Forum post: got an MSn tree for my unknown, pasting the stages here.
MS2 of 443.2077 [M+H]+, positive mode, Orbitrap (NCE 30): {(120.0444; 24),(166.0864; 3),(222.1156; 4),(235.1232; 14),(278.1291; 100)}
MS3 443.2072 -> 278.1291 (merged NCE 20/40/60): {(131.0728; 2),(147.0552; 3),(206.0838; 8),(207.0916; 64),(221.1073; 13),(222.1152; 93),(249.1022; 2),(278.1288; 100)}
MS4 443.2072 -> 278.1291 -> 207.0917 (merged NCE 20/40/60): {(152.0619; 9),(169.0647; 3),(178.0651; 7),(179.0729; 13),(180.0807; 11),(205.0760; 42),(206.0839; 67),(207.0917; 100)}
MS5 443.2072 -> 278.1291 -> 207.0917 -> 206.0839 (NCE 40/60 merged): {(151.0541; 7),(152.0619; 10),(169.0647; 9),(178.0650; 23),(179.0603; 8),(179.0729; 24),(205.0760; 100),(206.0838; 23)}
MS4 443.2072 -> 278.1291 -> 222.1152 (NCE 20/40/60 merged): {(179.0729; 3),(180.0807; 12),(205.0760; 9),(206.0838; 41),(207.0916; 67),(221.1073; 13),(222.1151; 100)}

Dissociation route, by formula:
C26H27N4O3+ -(C9H11NO2)-> C17H16N3O+ -(C3H5NO)-> C14H11N2+ -(H)-> C14H10N2+
C26H27N4O3+ -(C9H11NO2)-> C17H16N3O+ -(C2H2NO)-> C15H14N2+
Elemental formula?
C26H26N4O3
Putative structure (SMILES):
CCOC(=O)c1ccccc1NC(=O)NCC(c1cccnc1)c1cn(C)c2ccccc12
Compound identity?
ETHYL 2-({[2-(1-METHYL-1H-INDOL-3-YL)-2-(PYRIDIN-3-YL)ETHYL]CARBAMOYL}AMINO)BENZOATE
